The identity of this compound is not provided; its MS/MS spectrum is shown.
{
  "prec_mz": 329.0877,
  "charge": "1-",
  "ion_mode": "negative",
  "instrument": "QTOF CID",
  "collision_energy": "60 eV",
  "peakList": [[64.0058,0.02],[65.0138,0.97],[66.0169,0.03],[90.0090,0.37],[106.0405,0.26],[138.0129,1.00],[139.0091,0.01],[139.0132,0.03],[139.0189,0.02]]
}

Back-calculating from [M-H]-, 329.0877 + 1.0073 yields a neutral mass of 330.0950 Da.
74 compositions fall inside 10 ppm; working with C16H15FN4OS (-0.3 ppm; RDBE 11).
Key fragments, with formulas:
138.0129 C5H4N3S-, loss of C11H10FNO
65.0138 C3HN2-, loss of C13H13FN2OS
Fragment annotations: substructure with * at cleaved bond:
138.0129 *Nc1snc(C)c1C#N
Assigned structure Cc1nsc(NC(=O)NC2CC(c3ccc(F)cc3)C2)c1C#N; molecular formula C16H15FN4OS.
Stereo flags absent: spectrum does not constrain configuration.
